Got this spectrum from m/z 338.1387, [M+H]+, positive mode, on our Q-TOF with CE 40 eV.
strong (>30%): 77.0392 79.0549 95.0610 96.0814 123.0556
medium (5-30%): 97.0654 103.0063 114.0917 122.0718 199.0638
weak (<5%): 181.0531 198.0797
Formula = C15H20ClN5O2
Smiles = C1(O)CC(Cn2cc(Cl)cn2)CC1NC(=O)Cc1cc(C)[nH]n1
